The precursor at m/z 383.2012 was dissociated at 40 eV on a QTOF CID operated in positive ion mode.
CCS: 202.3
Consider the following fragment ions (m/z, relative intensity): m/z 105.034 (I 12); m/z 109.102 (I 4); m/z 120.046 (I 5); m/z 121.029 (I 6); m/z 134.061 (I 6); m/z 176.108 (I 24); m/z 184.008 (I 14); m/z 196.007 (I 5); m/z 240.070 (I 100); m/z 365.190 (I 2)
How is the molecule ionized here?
[M+H]+
What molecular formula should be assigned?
C19H30N2O4S
RDB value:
6
Resolved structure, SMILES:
CCCC1(O)CCN(C(=O)c2ccc(S(=O)(=O)NC(C)CC)cc2)CC1
